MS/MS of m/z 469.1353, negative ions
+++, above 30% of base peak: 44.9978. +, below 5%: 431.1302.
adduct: [M+HCOO]-
candidate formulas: C20H15F3N8 (-0.2 ppm), C15H29N4O4PS2 (+0.7 ppm), C14H25N4O9P (+2.8 ppm), C14H25F5N4OS2 (-4.5 ppm); 110 CHNOPSFCl formulas within 5 ppm
formula: C20H15F3N8
groups: benzene ring, pyrazole, aryl fluoride
smiles: Cn1cc2cc(C(F)(F)c3nnc4ccc(-c5cnn(C6CC6)c5)nn34)c(F)cc2n1
name: Bozitinib
instrument: Orbitrap ID-X
collision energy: NCE 15
